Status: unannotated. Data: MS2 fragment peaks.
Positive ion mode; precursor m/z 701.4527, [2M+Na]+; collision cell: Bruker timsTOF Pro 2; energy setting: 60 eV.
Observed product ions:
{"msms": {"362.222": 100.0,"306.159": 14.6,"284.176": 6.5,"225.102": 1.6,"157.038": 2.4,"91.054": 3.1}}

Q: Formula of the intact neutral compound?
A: C21H29N3O
Q: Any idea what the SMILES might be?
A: C(=O)(c1cc(C2CC2)n(C(C)(C)C)n1)N(Cc1ccccc1)C(C)C
